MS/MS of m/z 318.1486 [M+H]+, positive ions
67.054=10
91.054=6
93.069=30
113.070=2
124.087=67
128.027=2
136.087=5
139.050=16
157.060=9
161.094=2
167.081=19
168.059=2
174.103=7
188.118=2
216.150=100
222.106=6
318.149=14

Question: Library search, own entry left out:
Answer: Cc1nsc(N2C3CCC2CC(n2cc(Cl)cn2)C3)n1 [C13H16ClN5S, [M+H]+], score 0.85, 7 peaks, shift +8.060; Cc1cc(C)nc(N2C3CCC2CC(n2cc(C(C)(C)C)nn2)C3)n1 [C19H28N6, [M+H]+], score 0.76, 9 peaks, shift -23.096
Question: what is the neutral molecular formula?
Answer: C16H20ClN5
Question: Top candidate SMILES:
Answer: Cc1ncnc(N2C3CCC2CC(n2cc(Cl)cn2)C3)c1C
Question: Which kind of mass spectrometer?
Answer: Orbitrap ID-X
Question: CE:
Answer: NCE 45
